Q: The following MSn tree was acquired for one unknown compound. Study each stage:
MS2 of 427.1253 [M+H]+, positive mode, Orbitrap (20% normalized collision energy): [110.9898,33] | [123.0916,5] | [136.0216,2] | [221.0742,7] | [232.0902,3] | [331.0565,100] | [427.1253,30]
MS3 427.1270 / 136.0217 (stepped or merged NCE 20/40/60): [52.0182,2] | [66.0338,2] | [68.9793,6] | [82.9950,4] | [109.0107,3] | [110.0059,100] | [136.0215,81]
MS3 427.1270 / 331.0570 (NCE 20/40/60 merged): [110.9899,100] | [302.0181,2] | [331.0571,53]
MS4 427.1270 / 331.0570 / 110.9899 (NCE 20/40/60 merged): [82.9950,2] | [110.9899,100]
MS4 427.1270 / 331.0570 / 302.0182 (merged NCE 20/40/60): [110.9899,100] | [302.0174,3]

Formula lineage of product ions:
C21H23N4O2S2+, minus C14H17N3O2S gives C7H6NS+
C21H23N4O2S2+, minus C5H8N2 gives C16H15N2O2S2+, minus C11H12N2OS gives C5H3OS+
C21H23N4O2S2+, minus C5H8N2 gives C16H15N2O2S2+, minus C2H5 gives C14H10N2O2S2+
{"formula": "C21H22N4O2S2", "smiles": "CCOc1cccc2sc(N(CCn3nc(C)cc3C)C(=O)c3cccs3)nc12"}
